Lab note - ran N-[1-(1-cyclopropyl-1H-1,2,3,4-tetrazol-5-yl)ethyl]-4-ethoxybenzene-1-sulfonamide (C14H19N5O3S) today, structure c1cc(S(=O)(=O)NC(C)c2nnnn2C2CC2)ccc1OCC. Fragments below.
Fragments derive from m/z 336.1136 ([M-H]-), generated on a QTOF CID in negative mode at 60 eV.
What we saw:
strong (>30%): 81.047
medium (5-30%): 63.962 93.034 106.043 106.045 114.036 185.028
weak (<5%): 108.022 115.036 117.042 134.039
Ion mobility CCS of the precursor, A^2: 179.5
